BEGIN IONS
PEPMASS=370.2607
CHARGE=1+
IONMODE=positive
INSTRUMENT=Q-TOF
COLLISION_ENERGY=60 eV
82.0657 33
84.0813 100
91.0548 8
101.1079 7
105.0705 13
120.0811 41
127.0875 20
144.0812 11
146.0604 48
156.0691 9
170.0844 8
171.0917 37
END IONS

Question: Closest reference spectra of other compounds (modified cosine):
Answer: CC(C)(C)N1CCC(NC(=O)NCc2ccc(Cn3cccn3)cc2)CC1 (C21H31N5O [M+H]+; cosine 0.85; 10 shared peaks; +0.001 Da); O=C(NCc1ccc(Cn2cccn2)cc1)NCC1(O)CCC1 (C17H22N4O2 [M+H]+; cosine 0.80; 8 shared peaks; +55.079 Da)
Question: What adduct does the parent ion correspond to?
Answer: [M+H]+
Question: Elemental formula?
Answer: C21H31N5O
Question: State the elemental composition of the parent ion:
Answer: C21H32N5O+
Question: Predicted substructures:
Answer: tertiary amine; urea; benzene ring; piperidine; pyrazole
Question: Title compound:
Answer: 3-(1-tert-butylpiperidin-4-yl)-1-({3-[(1H-pyrazol-1-yl)methyl]phenyl}methyl)urea
Question: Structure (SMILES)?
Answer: CC(C)(C)N1CCC(NC(=O)NCc2cccc(Cn3cccn3)c2)CC1
